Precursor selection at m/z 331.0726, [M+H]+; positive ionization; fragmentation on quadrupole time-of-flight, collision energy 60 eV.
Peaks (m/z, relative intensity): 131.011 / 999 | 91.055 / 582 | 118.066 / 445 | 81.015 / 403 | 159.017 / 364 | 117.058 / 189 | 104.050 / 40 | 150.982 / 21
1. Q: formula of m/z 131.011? C6H2F3+
2. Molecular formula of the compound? C14H13F3N2O2S
3. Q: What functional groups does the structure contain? primary amine; sulfonamide; benzene ring; aryl fluoride
4. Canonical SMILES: c1(F)cc(S(=O)(=O)NCC(N)c2ccccc2)cc(F)c1F
5. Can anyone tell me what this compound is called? N-(2-amino-2-phenylethyl)-3,4,5-trifluorobenzene-1-sulfonamide
